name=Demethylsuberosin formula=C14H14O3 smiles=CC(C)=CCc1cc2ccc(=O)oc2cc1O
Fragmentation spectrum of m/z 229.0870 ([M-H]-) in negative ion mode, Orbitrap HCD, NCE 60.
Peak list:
213.056 ... 31 [C13H9O3-] | 211.038 ... 6 | 198.032 ... 8 [C12H6O3-] | 174.032 ... 76 [C10H6O3-] | 173.024 ... 100 [C10H5O3-] | 146.037 ... 57 [C9H6O2-] | 145.029 ... 58 [C9H5O2-] | 132.022 ... 8 [C8H4O2-] | 130.042 ... 74 [C9H6O-]
